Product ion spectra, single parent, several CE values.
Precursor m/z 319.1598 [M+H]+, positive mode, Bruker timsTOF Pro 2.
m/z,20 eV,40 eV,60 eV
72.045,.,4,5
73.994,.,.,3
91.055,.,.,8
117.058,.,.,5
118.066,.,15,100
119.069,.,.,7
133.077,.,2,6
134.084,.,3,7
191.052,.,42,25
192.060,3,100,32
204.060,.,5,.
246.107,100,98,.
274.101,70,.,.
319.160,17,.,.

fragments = 274.101 C14H16N3OS+, 246.107 C13H16N3S+, 192.060 C9H10N3S+
formula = C16H22N4OS
name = N,N,3-trimethyl-2-{[5-(4-methylphenyl)-4H-1,2,4-triazol-3-yl]sulfanyl}butanamide
smiles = Cc1ccc(-c2nnc(SC(C(=O)N(C)C)C(C)C)[nH]2)cc1
